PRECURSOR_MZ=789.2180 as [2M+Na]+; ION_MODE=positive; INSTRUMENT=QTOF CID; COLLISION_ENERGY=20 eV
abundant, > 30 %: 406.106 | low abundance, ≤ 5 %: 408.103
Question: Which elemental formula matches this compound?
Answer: C19H18ClN5O2
